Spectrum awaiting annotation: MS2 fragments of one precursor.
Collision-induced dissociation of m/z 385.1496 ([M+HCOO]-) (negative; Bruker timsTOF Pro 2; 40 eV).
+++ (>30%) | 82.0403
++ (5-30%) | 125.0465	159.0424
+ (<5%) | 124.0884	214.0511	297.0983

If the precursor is [M+HCOO]-, then M = 385.1496 - 44.9982 = 340.1514 Da.
Elemental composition C16H19F3N4O (+0.9 ppm, RDBE 8), picked from 53 formulas within 10 ppm.
So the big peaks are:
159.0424 C8H6F3-, loss of C9H14N4O3
125.0465 C4H5N4O-, loss of C13H15F3O2
124.0884 C6H10N3-, loss of C11H10F3NO3
82.0403 C3H4N3-, loss of C14H16F3NO3
Cleaved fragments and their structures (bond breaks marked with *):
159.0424 *Cc1ccc(C(F)(F)F)cc1
125.0465 *NC(=O)Cc1nncn1*
124.0884 *Cc1nncn1C(C)C
82.0403 *Cc1nncn1*
The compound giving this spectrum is 2-[4-(propan-2-yl)-4H-1,2,4-triazol-3-yl]-N-{2-[4-(trifluoromethyl)phenyl]ethyl}acetamide, C16H19F3N4O, SMILES n1(C(C)C)cnnc1CC(=O)NCCc1ccc(C(F)(F)F)cc1.
